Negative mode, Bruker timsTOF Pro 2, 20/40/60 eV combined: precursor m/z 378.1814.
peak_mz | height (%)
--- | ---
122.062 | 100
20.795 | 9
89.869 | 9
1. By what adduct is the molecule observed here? [M-H]-
2. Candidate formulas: C12H23F2N9O3 (-1.4 ppm), C22H25N3O3 (-2.4 ppm), C19H26FN3O4 (-5.4 ppm); 58 CHNOPSFCl formulas within 10 ppm
3. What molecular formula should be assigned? C22H25N3O3
4. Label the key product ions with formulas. 122.062 C7H8NO-
5. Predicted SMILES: CC1COc2ccccc2N1CC(=O)NCc1cccc(C(=O)NC2CC2)c1
